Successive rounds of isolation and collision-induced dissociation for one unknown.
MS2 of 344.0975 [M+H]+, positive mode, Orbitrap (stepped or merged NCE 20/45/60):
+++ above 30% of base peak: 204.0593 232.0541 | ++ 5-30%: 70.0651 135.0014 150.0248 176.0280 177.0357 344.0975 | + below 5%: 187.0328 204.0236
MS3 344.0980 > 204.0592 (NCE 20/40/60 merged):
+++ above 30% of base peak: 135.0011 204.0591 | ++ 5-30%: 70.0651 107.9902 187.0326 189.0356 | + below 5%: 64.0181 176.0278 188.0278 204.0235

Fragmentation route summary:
C16H15FN5OS+ -(C6H5FN2O)-> C10H10N3S+
1. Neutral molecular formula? C16H14FN5OS
2. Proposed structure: O=C(Nc1ccncc1F)C1CCCN1c1ncnc2sccc12
